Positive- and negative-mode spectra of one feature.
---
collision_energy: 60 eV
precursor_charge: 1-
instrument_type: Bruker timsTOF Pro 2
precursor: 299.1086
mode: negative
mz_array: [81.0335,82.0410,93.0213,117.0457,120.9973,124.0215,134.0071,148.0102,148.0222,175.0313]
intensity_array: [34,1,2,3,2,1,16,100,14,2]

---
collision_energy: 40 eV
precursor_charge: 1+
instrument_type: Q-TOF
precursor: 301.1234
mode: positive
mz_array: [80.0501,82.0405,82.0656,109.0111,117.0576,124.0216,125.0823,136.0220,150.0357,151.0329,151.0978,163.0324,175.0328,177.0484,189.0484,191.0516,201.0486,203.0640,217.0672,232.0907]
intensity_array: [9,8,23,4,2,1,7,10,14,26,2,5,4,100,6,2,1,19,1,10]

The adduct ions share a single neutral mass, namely 300.1159 from 299.1086 as [M-H]-; 300.1161 from 301.1234 as [M+H]+.
Anyone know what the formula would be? C14H16N6S. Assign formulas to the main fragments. from the [M+H]+ precursor, 232.0907 C12H14N3S+, 203.0640 C11H11N2S+, 177.0484 C9H9N2S+, 151.0329 C7H7N2S+, 82.0656 C5H8N+. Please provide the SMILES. c1ccc2sc(N3CCN(Cc4nc[nH]n4)CC3)nc2c1. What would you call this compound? 2-{4-[(1H-1,2,4-triazol-3-yl)methyl]piperazin-1-yl}-1,3-benzothiazole.
